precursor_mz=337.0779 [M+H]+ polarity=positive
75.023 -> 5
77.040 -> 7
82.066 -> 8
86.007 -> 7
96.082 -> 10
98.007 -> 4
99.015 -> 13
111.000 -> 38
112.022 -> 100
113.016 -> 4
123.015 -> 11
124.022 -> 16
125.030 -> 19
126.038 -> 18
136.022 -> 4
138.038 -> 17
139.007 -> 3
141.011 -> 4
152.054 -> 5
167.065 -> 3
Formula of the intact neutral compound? C16H17ClN2O2S. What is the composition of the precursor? C16H18ClN2O2S+. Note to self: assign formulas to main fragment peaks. 125.030 C6H7NS+; 112.022 C5H6NS+; 111.000 C6H4Cl+. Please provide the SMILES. O=C(COc1ccc(Cl)cc1)N1CCC(c2nccs2)CC1. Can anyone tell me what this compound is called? 2-(4-chlorophenoxy)-1-[4-(1,3-thiazol-2-yl)piperidin-1-yl]ethan-1-one. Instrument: Bruker timsTOF Pro 2. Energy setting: 60 eV. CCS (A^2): 169.9.
